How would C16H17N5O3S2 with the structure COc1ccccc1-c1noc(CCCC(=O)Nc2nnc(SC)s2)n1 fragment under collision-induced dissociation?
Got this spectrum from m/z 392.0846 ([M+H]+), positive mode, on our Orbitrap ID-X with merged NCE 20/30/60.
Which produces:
244.0209; 100
245.0920; 41 = C13H13N2O3+
147.9993; 38 = C3H6N3S2+
203.0813; 31 = C11H11N2O2+
216.0262; 22 = C7H10N3OS2+
217.0974; 18 = C12H13N2O2+
202.0102; 10 = C6H8N3OS2+
149.0706; 7 = C8H9N2O+
